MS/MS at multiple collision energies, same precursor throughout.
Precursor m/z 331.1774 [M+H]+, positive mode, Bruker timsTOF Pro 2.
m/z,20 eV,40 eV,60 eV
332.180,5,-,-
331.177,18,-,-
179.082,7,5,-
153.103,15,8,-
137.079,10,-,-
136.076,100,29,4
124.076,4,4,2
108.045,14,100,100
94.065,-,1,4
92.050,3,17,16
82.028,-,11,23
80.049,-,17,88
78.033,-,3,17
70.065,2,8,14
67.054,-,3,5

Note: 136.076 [C8H10NO+] is the top peak at low CE, replaced by 108.045 [C6H6NO+] once the energy is high.
Molecular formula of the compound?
C17H22N4O3
Elucidated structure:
CCOc1ncccc1CNC(=O)N1CCCC1c1cc(C)no1
